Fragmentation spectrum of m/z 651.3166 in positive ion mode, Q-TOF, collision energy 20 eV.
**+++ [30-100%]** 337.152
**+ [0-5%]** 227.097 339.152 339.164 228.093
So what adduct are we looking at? [2M+Na]+. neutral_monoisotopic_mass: 314.1630. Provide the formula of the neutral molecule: C18H22N2O3.
